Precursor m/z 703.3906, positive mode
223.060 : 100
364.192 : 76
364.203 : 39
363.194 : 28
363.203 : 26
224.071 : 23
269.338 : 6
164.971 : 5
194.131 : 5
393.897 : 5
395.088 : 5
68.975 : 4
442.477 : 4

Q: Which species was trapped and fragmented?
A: [2M+Na]+
Q: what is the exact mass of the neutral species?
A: 340.2012
Q: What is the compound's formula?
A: C18H24N6O
Q: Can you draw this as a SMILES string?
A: CC1CN2CCCC2CN1C(=O)Nc1cn(Cc2ccccc2)nn1
Q: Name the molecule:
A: N-(1-benzyl-1H-1,2,3-triazol-4-yl)-3-methyl-octahydropyrrolo[1,2-a]pyrazine-2-carboxamide
Q: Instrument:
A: Bruker timsTOF Pro 2
Q: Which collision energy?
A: 40 eV
Q: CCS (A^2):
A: 284.7
